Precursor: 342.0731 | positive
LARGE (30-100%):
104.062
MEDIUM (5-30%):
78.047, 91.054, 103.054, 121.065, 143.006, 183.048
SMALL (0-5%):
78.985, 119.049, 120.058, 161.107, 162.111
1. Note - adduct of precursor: [M+H]+
2. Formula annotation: C16H17ClFNO2S
3. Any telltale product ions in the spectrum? 91.054 = benzyl/tropylium
4. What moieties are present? sulfone; secondary amine; benzene ring; aryl fluoride; aryl chloride
5. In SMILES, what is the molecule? CS(=O)(=O)CC(NCc1cccc(Cl)c1F)c1ccccc1
6. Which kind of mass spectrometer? Bruker timsTOF Pro 2
7. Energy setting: 40 eV
8. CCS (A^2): 173.0
